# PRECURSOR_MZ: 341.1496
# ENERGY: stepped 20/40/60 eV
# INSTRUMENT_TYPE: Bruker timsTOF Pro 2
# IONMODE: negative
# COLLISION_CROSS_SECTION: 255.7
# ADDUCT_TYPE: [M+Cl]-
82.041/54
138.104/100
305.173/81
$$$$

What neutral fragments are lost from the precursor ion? ClH (hydrogen chloride) to 305.173. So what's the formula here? C14H22N6O2. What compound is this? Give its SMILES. C(COC)n1cc(NC(=O)Nc2ccnn2CC(C)C)cn1.
